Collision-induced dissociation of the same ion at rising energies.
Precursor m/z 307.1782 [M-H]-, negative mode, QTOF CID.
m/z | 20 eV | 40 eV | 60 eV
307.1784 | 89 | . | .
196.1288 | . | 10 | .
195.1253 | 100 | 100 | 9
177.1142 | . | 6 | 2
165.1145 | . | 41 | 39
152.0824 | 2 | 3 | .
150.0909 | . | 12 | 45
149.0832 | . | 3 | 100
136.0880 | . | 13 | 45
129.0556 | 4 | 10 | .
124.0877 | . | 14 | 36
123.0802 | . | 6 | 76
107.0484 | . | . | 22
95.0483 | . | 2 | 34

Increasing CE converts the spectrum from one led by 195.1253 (C9H15N4O-) to one led by 149.0832 (C7H9N4-).
- What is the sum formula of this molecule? C15H24N4O3
- Which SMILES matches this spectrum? CCCc1n[nH]c(C2CN(C(=O)COCC3CC3)CCO2)n1
